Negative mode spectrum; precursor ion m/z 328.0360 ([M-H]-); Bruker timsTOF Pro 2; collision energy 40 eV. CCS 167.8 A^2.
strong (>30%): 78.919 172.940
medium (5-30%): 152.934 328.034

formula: C14H17BrFNO2
diagnostic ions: 78.919 = bromide
groups: amide; alcohol; benzene ring; aryl fluoride; aryl bromide
name: 4-bromo-3-fluoro-N-(4-hydroxy-4-methylcyclohexyl)benzamide
smiles: CC1(O)CCC(NC(=O)c2ccc(Br)c(F)c2)CC1
